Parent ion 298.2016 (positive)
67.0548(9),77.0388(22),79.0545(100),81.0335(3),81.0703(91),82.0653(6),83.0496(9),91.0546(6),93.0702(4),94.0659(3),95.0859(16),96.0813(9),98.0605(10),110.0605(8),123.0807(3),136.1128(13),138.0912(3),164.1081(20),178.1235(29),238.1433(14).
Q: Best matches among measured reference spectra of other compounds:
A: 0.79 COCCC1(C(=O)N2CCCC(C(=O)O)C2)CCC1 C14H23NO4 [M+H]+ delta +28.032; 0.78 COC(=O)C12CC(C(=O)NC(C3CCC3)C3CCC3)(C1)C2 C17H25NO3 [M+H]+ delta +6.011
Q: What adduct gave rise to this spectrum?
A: [M+H]+
Q: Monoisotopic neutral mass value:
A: 297.1940
Q: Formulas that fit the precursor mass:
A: C16H27NO4 (+1.1 ppm), C9H27N7O2S (-1.2 ppm), C13H28FNO5 (-2.8 ppm), C11H28ClN5O2 (+3.9 ppm); 12 CHNOPSFCl formulas within 10 ppm
Q: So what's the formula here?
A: C16H27NO4
Q: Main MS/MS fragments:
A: 178.1235 C11H16NO+; 81.0703 C6H9+; 79.0545 C6H7+
Q: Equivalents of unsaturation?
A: 4
Q: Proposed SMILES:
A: COCCC1(C(=O)N2CCCC(CCC(=O)O)C2)CCC1
Q: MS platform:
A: Bruker timsTOF Pro 2
Q: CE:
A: 60 eV
Q: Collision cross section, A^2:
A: 166.8
